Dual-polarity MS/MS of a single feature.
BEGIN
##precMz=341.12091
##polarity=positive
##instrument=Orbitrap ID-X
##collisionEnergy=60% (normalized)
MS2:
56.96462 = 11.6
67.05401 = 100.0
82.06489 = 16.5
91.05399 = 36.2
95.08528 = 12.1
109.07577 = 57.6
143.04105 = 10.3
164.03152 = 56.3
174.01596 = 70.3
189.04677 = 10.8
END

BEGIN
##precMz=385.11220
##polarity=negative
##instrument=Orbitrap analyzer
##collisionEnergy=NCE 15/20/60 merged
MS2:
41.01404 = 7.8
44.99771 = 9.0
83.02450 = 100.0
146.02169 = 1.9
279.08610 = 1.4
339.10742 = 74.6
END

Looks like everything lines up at 340.1136 from 341.12091 as [M+H]+, 340.1140 from 385.11220 as [M+HCOO]- neutral.
What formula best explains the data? C15H15F3N4O2
For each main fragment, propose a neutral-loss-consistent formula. from the [M+H]+ precursor, 174.01596 C7H3F3NO+, 143.04105 C6H5F2N2+, 109.07577 C6H9N2+, 82.06489 C5H8N+, 67.05401 C5H7+
Candidate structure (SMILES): Cc1nc(C2(NC(=O)c3ccc(C(F)(F)F)nc3)CCCC2)no1
